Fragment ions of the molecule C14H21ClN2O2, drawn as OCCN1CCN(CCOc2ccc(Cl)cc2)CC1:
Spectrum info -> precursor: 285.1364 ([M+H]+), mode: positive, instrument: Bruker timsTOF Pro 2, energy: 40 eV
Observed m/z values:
	70.0655/0.19 = C4H8N+
	84.0685/0.04 = C4H8N2+
	84.0810/0.13 = C5H10N+
	88.0762/0.22 = C4H10NO+
	91.0551/0.11 = C7H7+
	97.0768/0.22 = C5H9N2+
	99.0924/1.00 = C5H11N2+
	100.0767/0.19 = C5H10NO+
	112.1007/0.09 = C6H12N2+
	125.1082/0.03 = C7H13N2+
	128.0950/0.08 = C6H12N2O+
	155.0269/0.07 = C8H8ClO+
	198.0687/0.10 = C10H13ClNO+
	210.0691/0.03 = C11H13ClNO+
	285.1374/0.07 = C14H22ClN2O2+
